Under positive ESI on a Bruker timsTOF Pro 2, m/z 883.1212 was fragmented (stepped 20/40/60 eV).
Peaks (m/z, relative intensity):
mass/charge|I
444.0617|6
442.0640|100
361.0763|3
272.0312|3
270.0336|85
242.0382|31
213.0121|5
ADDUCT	[2M+H]+
FORMULA	C19H15N5O4S2
PRECURSOR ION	C38H31N10O8S4+
SMILES	NS(=O)(=O)c1cccc(NC(=O)Cn2cnc3c(-c4ccccc4)nsc3c2=O)c1
